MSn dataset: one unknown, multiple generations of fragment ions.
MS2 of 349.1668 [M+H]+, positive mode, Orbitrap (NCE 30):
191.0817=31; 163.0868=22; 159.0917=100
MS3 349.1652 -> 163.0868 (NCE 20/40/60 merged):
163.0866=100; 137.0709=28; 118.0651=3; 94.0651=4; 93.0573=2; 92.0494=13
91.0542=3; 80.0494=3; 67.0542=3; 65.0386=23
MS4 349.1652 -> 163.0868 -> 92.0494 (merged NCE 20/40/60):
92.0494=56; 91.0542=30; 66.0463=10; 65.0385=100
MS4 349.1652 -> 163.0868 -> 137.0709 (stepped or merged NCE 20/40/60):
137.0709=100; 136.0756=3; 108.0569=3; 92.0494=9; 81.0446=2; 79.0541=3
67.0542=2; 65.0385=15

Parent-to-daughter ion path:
C20H21N4O2+ -(C11H10N2O)-> C9H11N2O+ -(C2H2)-> C7H9N2O+
Elemental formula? C20H20N4O2
Deduced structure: Cc1cc(NC(=O)C(C)n2nc3c(cc2=O)CCC3)c2ccccc2n1
